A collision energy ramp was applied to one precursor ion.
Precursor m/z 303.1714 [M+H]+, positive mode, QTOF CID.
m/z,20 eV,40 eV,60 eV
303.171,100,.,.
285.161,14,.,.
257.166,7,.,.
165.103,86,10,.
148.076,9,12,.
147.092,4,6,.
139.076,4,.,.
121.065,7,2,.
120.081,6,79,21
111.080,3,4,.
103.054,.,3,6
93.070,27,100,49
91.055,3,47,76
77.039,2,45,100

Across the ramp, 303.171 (C17H23N2O3+) is the base peak at the low end and 77.039 (C6H5+) at the high end.
{"fragments": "285.161 C17H21N2O2+, 165.103 C9H13N2O+, 148.076 C9H10NO+, 120.081 C8H10N+, 93.070 C7H9+, 91.055 C7H7+, 77.039 C6H5+", "formula": "C17H22N2O3", "smiles": "CC(C)c1cccc(C(=O)NC2CC3CC(C(=O)O)CC32)n1"}
